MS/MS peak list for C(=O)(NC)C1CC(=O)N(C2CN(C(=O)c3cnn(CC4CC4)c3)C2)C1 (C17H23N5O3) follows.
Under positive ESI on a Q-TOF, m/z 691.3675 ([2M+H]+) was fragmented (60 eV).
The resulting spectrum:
# Peak m/z	I(rel)	Annotation
95.025	4.1	C4H3N2O+
114.056	2.0	C5H8NO2+
126.055	7.2	C6H8NO2+
140.072	5.9	C7H10NO2+
149.072	55.6	C8H9N2O+
155.083	5.3	C7H11N2O2+
169.098	4.0	C8H13N2O2+
178.097	2.1	C9H12N3O+
181.098	14.3	C9H13N2O2+
199.109	100.0
204.114	3.5	C11H14N3O+
346.189	7.4	C17H24N5O3+
Collision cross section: 262.7
